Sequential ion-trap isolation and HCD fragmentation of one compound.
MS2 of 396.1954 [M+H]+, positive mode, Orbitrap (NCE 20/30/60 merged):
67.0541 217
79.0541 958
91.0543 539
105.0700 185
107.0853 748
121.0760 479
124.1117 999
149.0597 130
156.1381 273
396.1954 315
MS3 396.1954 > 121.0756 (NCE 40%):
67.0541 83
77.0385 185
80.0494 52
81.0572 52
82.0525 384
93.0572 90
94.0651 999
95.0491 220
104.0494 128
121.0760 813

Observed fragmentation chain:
C19H30N3O4S+ -(C12H21NO4S)-> C7H9N2+
Formula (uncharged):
C19H29N3O4S
Putative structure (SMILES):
CCS(=O)(=O)Nc1ccc(NC(=O)NC2C(C)C(OC)C23CCC3)cc1C
